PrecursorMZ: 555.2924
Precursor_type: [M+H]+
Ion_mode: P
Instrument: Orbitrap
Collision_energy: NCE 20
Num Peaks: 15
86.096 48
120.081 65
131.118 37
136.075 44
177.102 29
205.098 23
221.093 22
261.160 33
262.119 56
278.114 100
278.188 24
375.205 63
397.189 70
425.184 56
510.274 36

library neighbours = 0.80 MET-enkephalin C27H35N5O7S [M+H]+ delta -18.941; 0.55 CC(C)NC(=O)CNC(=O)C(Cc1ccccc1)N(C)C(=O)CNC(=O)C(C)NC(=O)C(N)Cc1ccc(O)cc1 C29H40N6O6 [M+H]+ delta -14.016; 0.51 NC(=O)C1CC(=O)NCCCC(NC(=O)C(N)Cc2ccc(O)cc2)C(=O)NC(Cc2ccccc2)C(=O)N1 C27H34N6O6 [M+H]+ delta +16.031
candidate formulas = C28H38N6O6 (-0.3 ppm), C31H42F4O2S (+1.7 ppm), C21H35F5N10O2 (-2.4 ppm); 161 CHNOPSFCl formulas within 5 ppm
formula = C28H38N6O6
precursor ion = C28H39N6O6+
fragments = 425.184 C22H25N4O5+, 397.189 C21H25N4O4+, 278.114 C13H16N3O4+, 262.119 C13H16N3O3+, 136.075 C8H10NO+, 131.118 C6H15N2O+, 120.081 C8H10N+, 86.096 C5H12N+
diagnostic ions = 136.075 = tyrosine immonium; 120.081 = phenylalanine immonium; 86.096 = leucine/isoleucine immonium
smiles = CC(C)CC(NC(=O)C(Cc1ccccc1)NC(=O)CNC(=O)CNC(=O)C(N)Cc1ccc(O)cc1)C(N)=O
name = Leu-Enkephalin amide
